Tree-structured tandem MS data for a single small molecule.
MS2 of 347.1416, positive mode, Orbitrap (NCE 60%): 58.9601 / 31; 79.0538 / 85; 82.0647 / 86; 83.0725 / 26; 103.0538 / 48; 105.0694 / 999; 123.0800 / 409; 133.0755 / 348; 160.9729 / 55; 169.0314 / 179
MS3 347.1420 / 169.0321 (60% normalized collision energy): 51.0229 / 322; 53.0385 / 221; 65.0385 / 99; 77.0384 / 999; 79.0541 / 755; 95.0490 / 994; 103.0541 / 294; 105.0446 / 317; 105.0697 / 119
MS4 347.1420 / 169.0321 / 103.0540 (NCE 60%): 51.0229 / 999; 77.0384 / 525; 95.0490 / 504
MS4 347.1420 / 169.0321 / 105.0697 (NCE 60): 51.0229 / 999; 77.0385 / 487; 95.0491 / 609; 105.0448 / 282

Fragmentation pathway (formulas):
C18H23N2O3S+, minus C10H14N2O gives C8H9O2S+, minus H2O2S gives C8H7+
C18H23N2O3S+, minus C10H14N2O gives C8H9O2S+, minus O2S gives C8H9+
{"adduct": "[M+H]+", "formula": "C18H22N2O3S", "smiles": "Cc1ccc(S(=O)(=O)N2CCCC(Oc3ccncc3)C2)c(C)c1"}
